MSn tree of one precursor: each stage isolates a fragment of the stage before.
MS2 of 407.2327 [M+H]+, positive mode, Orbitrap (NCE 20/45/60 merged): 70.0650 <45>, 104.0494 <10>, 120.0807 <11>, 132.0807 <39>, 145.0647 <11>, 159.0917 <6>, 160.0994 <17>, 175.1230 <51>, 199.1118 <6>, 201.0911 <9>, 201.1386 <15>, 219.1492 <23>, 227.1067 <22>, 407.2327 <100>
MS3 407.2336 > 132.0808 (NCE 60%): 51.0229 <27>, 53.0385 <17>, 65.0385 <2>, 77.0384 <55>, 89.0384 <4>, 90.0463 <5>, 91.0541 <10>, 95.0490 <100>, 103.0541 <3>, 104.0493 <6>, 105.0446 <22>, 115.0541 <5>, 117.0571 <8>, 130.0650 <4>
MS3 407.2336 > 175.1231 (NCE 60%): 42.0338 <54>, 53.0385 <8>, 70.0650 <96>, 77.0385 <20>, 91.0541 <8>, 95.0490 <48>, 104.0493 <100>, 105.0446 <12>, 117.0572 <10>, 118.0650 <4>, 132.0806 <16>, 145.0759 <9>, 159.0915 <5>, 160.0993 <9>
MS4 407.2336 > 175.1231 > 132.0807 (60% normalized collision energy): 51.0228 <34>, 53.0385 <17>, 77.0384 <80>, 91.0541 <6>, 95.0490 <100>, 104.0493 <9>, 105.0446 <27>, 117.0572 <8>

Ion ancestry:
C25H31N2O3+ -(C16H21NO3)-> C9H10N+
C25H31N2O3+ -(C14H16O3)-> C11H15N2+ -(C2H5N)-> C9H10N+
FORMULA: C25H30N2O3
SMILES: OC(COc1ccc2oc3c(c2c1)CCCC3)CN1CCN(c2ccccc2)CC1
NAME: 1-(4-phenyl-1-piperazinyl)-3-(6,7,8,9-tetrahydrodibenzo[b,d]furan-2-yloxy)-2-propanol
